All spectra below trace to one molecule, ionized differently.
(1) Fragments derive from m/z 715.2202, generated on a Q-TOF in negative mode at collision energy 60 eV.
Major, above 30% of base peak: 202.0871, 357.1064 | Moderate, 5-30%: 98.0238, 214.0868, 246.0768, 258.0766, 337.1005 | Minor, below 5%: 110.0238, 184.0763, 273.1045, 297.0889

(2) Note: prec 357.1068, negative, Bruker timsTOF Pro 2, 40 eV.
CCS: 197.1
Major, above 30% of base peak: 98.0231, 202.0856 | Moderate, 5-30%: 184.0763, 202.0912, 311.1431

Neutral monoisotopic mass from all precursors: 358.1137 from 715.2202 as [2M-H]-; 358.1141 from 357.1068 as [M-H]-.
1. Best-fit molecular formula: C16H17F3N2O4
2. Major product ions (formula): from the [M-H]- precursor, 184.0763 C12H10NO-; 98.0231 C2H3F3N-
3. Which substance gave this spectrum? 3-(2-{[5-oxo-1-(2,2,2-trifluoroethyl)pyrrolidin-3-yl]formamido}ethyl)benzoic acid
4. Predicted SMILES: O=C(O)c1cccc(CCNC(=O)C2CC(=O)N(CC(F)(F)F)C2)c1
